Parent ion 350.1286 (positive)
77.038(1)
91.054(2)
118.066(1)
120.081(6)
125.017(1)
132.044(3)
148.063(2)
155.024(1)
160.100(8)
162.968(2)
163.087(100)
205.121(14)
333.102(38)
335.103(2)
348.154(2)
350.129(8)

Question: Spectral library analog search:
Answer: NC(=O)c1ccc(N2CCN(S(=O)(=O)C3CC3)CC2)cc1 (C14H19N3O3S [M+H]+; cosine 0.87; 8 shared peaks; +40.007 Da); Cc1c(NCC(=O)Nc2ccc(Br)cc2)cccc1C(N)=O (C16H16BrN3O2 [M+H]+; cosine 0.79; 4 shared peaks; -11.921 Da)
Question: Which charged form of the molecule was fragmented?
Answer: [M+H]+
Question: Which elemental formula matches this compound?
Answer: C15H19N5O3S
Question: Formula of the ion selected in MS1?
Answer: C15H20N5O3S+
Question: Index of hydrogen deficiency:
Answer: 9
Question: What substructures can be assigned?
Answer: amide; aniline nitrogen; sulfonamide; benzene ring; piperazine; pyrazole
Question: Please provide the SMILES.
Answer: Cn1nccc1S(=O)(=O)N1CCN(c2ccc(C(N)=O)cc2)CC1
Question: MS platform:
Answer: Bruker timsTOF Pro 2
Question: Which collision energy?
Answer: 20/40/60 eV combined
Question: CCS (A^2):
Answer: 183.1
